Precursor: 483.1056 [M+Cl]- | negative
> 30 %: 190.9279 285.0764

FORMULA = C22H24O10
NP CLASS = Shikimates and Phenylpropanoids; Flavonoids
SMILES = COc1ccc(C2CC(=O)c3c(O)cc(OC4OC(CO)C(O)C(O)C4O)cc3O2)cc1
NAME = Isosakuranin
REPORTED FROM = Prunus verecunda, Prunus leveilleana, among others
INSTRUMENT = Orbitrap ID-X
COLLISION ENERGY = merged NCE 15/20/60
